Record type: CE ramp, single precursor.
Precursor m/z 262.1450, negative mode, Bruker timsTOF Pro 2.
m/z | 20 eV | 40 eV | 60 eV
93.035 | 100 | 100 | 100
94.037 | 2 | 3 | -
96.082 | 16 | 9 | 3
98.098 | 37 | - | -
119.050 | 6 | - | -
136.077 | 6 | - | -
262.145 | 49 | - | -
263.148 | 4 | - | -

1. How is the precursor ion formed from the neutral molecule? [M-H]-
2. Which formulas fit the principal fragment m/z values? 98.098 C6H12N-; 96.082 C6H10N-; 93.035 C6H5O-
3. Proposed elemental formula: C15H21NO3
4. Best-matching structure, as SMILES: CC1CCCCN1CCOc1ccccc1C(=O)O
